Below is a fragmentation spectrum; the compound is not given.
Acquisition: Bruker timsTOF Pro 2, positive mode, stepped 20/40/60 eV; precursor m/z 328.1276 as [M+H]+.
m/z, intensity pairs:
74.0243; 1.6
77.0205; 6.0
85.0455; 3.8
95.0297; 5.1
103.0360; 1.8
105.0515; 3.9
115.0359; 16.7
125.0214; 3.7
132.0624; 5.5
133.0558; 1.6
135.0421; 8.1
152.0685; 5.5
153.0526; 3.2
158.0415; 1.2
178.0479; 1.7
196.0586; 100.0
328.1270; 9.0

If [M+H]+ is correct, the neutral compound is 328.1276 - 1.0073 = 327.1203 Da.
Of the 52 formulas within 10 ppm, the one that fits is C15H16F3N3O2 (+2.6 ppm, RDBE 8).
Breaking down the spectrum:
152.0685 C6H9F3N+, loss of C9H8N2O2
135.0421 C6H6F3+, loss of C9H11N3O2
132.0624 C6H8F2N+, loss of C9H9FN2O2
115.0359 C6H5F2+, loss of C9H12FN3O2
105.0515 C5H7F2+, loss of C10H10FN3O2
95.0297 C3H5F2O+, loss of C12H12FN3O
77.0205 C3H3F2+, loss of C12H14FN3O2
Annotated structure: 1-[3-(4-methylphenyl)-1,2,4-oxadiazol-5-yl]-4-(trifluoromethyl)piperidin-4-ol (C15H16F3N3O2), Cc1ccc(-c2noc(N3CCC(O)(C(F)(F)F)CC3)n2)cc1
